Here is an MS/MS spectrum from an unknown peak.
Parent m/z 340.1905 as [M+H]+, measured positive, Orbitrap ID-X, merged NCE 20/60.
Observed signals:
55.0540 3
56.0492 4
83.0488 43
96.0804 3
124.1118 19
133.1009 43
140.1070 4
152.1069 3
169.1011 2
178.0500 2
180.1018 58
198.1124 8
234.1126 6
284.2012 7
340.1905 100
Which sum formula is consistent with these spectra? C21H25NO3
Can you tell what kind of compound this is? Organoheterocyclic compounds > Quinolines and derivatives > Phenylquinolines
Q: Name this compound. 4-hydroxy-1,7,7-trimethyl-3-(2,4,6-trimethylphenyl)-6,8-dihydroquinoline-2,5-dione
Q: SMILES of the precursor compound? Cc1cc(C)c(-c2c(O)c3c(n(C)c2=O)CC(C)(C)CC3=O)c(C)c1
